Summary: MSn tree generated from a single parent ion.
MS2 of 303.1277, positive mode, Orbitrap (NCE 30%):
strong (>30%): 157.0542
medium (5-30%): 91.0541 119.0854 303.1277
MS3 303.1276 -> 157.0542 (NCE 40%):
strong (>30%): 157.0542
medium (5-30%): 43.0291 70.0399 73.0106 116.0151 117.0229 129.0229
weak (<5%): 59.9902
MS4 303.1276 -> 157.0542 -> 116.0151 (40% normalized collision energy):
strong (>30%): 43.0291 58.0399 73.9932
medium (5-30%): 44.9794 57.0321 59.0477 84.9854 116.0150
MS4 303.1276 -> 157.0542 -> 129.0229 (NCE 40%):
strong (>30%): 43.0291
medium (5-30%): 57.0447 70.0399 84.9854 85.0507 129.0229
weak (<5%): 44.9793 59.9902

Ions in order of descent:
C15H19N4OS+ -(C10H10O)-> C5H9N4S+ -(C3H5)-> C2H4N4S+
C15H19N4OS+ -(C10H10O)-> C5H9N4S+ -(C2H4)-> C3H5N4S+
Ionization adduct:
[M+H]+
Formula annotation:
C15H18N4OS
Give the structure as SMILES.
CCC(C(=O)Nc1nnc2n1CCCS2)c1ccccc1
